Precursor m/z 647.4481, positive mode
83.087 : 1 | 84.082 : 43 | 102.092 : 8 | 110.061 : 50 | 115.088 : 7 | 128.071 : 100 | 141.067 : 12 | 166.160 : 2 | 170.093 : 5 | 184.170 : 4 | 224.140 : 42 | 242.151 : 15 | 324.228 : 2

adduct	[2M+H]+
neutral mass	323.2209
formula	C17H29N3O3
precursor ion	C34H59N6O6+
fragments	242.151 C11H20N3O3+; 224.140 C11H18N3O2+; 141.067 C6H9N2O2+; 128.071 C6H10NO2+; 115.088 C5H11N2O+; 110.061 C6H8NO+; 102.092 C5H12NO+; 84.082 C5H10N+
diagnostic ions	84.082 = tetrahydropyridinium (piperidine type)
smiles	O=C1CC(CNC(=O)N2CCC(OC3CCCCC3)CC2)CN1
instrument	Bruker timsTOF Pro 2
collision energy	60 eV
ccs	263.8
